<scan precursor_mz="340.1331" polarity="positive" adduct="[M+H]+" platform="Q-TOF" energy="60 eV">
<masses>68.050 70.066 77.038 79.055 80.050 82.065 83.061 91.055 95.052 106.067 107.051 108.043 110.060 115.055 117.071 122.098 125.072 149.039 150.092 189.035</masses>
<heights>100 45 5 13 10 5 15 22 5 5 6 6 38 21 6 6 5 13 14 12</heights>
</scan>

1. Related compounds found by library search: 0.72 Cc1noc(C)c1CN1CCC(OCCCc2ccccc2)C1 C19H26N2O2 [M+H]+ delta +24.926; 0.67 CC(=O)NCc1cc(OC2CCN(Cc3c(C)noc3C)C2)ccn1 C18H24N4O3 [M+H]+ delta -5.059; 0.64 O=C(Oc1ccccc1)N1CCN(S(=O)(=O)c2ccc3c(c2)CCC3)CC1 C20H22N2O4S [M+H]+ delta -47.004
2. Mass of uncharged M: 339.1253
3. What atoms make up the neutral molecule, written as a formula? C15H21N3O4S
4. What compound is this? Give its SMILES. Cc1ccc(C2CCCN2S(=O)(=O)NCc2c(C)noc2C)o1
